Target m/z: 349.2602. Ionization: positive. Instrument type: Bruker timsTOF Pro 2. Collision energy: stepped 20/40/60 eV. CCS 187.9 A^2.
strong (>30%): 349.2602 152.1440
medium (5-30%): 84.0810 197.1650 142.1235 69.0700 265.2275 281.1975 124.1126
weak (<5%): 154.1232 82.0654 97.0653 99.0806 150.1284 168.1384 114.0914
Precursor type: [M+H]+
Neutral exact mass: 348.2525
What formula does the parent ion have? C19H33N4O2+
Looking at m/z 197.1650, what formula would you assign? C11H21N2O+
Give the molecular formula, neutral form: C19H32N4O2
What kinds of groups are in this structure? secondary amine, tertiary amine, piperidine, prenyl
Report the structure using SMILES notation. C1(C(NC2CCN(CC=C(C)C)CC2)c2nc(C)no2)CCOCC1
Proper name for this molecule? N-[(3-methyl-1,2,4-oxadiazol-5-yl)(oxan-4-yl)methyl]-1-(3-methylbut-2-en-1-yl)piperidin-4-amine
